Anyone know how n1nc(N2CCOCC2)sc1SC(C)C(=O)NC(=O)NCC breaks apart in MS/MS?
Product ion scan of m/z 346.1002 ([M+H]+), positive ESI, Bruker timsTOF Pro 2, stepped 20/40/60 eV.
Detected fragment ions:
| m/z | rel. int. | ion |
|---|---|---|
| 113.071 | 25 | C5H9N2O+ |
| 130.032 | 12 |  |
| 143.082 | 10 | C6H11N2O2+ |
| 154.098 | 21 |  |
| 203.019 | 13 |  |
| 258.037 | 29 | C9H12N3O2S2+ |
| 301.043 | 100 | C10H13N4O3S2+ |
| 303.039 | 11 |  |
